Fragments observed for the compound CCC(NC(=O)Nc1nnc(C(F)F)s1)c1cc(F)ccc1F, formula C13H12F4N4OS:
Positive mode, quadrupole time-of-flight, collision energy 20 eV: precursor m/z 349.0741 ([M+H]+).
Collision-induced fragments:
127.036 93
152.009 999
154.005 49
155.067 82
195.015 123
349.074 33
